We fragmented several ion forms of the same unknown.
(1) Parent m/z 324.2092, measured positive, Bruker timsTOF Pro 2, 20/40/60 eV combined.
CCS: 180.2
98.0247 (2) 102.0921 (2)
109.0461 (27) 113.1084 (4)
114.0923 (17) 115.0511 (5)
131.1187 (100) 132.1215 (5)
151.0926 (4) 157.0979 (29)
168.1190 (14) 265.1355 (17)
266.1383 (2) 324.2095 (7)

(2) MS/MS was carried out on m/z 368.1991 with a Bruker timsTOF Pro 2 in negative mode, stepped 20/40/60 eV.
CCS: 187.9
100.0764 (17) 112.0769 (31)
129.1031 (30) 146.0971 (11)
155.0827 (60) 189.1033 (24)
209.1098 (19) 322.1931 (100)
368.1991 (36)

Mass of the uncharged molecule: 323.2019 from 324.2092 as [M+H]+; 323.2009 from 368.1991 as [M+HCOO]-.
Question: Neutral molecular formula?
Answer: C17H26FN3O2
Question: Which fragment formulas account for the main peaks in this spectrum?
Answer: from the [M+H]+ precursor, 265.1355 C14H18FN2O2+, 157.0979 C7H13N2O2+, 131.1187 C6H15N2O+, 114.0923 C6H12NO+, 109.0461 C7H6F+
Question: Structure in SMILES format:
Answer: CC(C)NC(=O)CCNC(=O)NCC(C)(C)c1ccccc1F
